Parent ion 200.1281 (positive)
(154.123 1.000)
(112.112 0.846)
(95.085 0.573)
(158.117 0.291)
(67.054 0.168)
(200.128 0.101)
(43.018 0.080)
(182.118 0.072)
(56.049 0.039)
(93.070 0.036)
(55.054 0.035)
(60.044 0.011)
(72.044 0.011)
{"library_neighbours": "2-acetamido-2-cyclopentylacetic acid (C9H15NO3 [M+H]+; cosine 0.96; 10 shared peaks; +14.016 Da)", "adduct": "[M+H]+", "candidate_formulas": "C10H17NO3 (-0.1 ppm)", "formula": "C10H17NO3", "fragments": "182.118 C10H16NO2+; 158.117 C8H16NO2+; 154.123 C9H16NO+; 112.112 C7H14N+; 95.085 C7H11+; 67.054 C5H7+; 56.049 C3H6N+; 43.018 C2H3O+", "class": "Carboxylic acids and derivatives", "smiles": "CC(=O)NC1(C(=O)O)CCC(C)CC1", "instrument": "Orbitrap ID-X", "collision_energy": "stepped or merged NCE 15/20/60"}
